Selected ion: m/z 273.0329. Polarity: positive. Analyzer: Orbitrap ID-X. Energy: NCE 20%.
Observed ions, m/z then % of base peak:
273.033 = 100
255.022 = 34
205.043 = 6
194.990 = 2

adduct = [M+H]+
formula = C13H8N2O3S
fragments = 255.022 C13H7N2O2S+
neutral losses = H2O (water) to 255.022
rdbe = 11
smiles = O=C(O)c1cnc2scc(-c3ccccc3)n2c1=O
